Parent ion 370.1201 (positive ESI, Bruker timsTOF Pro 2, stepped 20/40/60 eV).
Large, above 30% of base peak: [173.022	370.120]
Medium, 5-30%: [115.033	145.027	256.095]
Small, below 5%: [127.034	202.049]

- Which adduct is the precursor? [M+H]+
- Which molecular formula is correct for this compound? C17H18F3N3OS
- Can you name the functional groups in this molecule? amide; aniline nitrogen; benzene ring; piperidine; thiazole; aryl fluoride
- SMILES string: n1c(C)csc1NC1CCN(C(=O)c2cccc(C(F)F)c2F)CC1
- What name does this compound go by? 1-[3-(difluoromethyl)-2-fluorobenzoyl]-N-(4-methyl-1,3-thiazol-2-yl)piperidin-4-amine
